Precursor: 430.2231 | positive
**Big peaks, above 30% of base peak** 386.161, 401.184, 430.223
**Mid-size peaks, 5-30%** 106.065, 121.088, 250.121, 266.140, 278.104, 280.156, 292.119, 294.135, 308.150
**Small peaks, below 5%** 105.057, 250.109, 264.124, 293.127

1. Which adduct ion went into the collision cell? [M+H]+
2. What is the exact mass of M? 429.2165
3. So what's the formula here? C25H27N5O2
4. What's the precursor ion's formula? C25H28N5O2+
5. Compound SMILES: CCN(CC)c1ccc(-n2nc3cc(C)c(NC(=O)COc4ccccc4)cc3n2)cc1
6. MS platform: Orbitrap ID-X, MSn scans merged into one pseudo-MS2
7. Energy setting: stepped or merged NCE 20/40/45/60
